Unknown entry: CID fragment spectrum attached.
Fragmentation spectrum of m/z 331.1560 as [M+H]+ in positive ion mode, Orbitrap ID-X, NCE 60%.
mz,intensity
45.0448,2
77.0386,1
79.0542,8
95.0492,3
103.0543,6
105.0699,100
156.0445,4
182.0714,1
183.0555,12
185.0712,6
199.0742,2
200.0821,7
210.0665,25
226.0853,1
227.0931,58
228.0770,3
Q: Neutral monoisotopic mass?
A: 330.1481
Q: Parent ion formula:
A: C20H19N4O+
Q: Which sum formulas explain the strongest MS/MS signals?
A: 227.0931 C12H11N4O+; 210.0665 C12H8N3O+; 105.0699 C8H9+; 103.0543 C8H7+; 79.0542 C6H7+
Q: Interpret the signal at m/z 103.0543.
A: C8H7+
Q: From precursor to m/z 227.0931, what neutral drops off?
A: C8H8
Q: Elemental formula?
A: C20H18N4O
Q: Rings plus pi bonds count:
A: 14
Q: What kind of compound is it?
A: Pyrroles / Substituted pyrroles
Q: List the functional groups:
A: phenol, aniline nitrogen, benzene ring, pyrimidine
Q: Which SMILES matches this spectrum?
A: c1cc(O)ccc1-c1cc2c(NC(C)c3ccccc3)ncnc2[nH]1
